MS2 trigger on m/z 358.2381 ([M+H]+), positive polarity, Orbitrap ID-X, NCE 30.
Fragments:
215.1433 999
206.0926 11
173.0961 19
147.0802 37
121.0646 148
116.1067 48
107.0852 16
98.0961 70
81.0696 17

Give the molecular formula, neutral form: C22H31NO3. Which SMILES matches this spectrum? COc1cccc(CC2(C(=O)NC3CCCCC3O)CC3CCC2C3)c1.
